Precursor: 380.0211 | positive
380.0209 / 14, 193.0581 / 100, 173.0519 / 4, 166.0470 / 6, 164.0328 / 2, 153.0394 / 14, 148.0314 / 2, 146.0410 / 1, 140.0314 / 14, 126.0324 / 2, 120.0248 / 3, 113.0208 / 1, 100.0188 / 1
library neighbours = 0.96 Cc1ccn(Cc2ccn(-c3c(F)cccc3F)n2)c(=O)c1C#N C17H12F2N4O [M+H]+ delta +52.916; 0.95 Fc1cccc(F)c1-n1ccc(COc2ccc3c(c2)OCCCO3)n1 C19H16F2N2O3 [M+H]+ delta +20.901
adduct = [M+H]+
formula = C16H12BrF2N3O
smiles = Cc1cc(Br)cn(Cc2ccn(-c3c(F)cccc3F)n2)c1=O
instrument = Bruker timsTOF Pro 2
collision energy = 20/40/60 eV combined
ccs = 173.2
